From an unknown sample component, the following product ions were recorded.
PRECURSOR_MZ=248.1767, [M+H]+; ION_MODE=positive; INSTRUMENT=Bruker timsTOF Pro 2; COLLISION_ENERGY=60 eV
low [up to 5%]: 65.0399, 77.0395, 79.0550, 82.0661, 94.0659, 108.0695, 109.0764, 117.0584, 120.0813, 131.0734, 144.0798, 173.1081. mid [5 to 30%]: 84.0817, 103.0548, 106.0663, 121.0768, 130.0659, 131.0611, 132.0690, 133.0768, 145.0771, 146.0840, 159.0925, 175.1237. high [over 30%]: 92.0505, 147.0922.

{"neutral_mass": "247.1685", "fragments": "147.0922 C9H11N2+, 133.0768 C8H9N2+, 132.0690 C8H8N2+, 121.0768 C7H9N2+, 92.0505 C6H6N+", "diagnostic_ions": "84.0817 = tetrahydropyridinium (piperidine type)", "formula": "C14H21N3O", "groups": "amide, aniline nitrogen, pyridine, piperidine", "smiles": "c1ccc(C)nc1N1CCCC(NC(=O)CC)C1", "name": "N-[1-(6-methylpyridin-2-yl)piperidin-3-yl]propanamide"}
